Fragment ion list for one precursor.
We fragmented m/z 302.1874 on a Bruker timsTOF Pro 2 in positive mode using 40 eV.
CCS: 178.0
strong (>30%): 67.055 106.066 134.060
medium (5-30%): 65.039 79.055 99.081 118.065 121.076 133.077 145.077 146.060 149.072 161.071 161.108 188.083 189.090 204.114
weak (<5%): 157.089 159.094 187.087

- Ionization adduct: [M+H]+
- What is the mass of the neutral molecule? 301.1790
- Formula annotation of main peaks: 204.114 C11H14N3O+, 106.066 C7H8N+, 99.081 C6H11O+, 67.055 C5H7+, 65.039 C5H5+
- m/z 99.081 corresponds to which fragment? C6H11O+
- Which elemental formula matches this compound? C17H23N3O2
- What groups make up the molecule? methoxy; aniline nitrogen; benzene ring
- So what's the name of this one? N-(1-cyclopropyl-2-methoxyethyl)-5-(3-ethyl-1,2,4-oxadiazol-5-yl)-2-methylaniline
- Top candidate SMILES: CCc1noc(-c2ccc(C)c(NC(COC)C3CC3)c2)n1
